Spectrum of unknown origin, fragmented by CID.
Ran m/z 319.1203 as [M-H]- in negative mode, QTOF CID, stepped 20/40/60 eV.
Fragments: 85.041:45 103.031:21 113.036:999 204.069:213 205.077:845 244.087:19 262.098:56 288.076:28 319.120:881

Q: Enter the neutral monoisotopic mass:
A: 320.1273
Q: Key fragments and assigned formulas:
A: 205.077 C14H9N2-; 204.069 C14H8N2-; 113.036 C4H5N2O2-
Q: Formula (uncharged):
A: C18H16N4O2
Q: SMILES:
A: CNC(=O)CNC(=O)c1cc(-c2cccnc2)nc2ccccc12
